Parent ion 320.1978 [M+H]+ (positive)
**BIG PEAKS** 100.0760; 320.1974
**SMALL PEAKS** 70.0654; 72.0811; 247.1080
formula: C17H25N3O3
precursor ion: C17H26N3O3+
fragments: 100.0760 C5H10NO+; 70.0654 C4H8N+
smiles: CCN(CC)C(=O)c1cccc(NC(=O)CN2CCOCC2)c1
instrument: Bruker timsTOF Pro 2
collision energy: stepped 20/40/60 eV
ccs: 178.9
